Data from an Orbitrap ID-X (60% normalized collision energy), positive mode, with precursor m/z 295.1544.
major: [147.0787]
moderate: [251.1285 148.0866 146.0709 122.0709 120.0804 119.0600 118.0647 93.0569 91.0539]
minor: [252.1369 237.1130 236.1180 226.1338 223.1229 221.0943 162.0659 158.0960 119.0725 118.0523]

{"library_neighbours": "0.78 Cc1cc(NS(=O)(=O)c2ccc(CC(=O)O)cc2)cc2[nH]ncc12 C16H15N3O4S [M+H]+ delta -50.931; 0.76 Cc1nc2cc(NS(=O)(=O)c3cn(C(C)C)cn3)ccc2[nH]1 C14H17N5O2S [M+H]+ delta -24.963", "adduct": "[M+H]+", "formula": "C17H18N4O", "fragments": "251.1285 C15H15N4+, 162.0659 C8H8N3O+, 148.0866 C8H10N3+, 147.0787 C8H9N3+, 146.0709 C8H8N3+, 120.0804 C8H10N+, 118.0647 C8H8N+, 91.0539 C7H7+", "smiles": "Cc1cccc(N(C)C(=O)c2cc(C)nc3n[nH]c(C)c23)c1"}
